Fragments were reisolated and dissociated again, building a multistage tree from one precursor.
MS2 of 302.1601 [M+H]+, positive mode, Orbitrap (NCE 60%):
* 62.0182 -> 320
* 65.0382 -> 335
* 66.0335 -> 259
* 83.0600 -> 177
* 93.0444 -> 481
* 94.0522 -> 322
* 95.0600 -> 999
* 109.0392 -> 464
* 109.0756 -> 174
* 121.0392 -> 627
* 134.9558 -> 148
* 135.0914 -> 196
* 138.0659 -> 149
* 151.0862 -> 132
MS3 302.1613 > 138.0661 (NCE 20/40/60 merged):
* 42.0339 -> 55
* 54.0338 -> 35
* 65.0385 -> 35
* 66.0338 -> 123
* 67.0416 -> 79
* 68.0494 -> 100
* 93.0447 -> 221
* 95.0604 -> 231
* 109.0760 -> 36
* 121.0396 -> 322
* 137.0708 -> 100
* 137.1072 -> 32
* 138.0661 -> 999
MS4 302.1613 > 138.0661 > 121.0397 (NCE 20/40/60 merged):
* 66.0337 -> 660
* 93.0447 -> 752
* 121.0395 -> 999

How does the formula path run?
C15H20N5O2+ -(C9H12N2O)-> C6H8N3O+ -(H3N)-> C6H5N2O+
Which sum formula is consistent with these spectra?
C15H19N5O2
Enter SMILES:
Cc1nnccc1C(=O)NCC1(c2cnn(C)c2)CCCO1
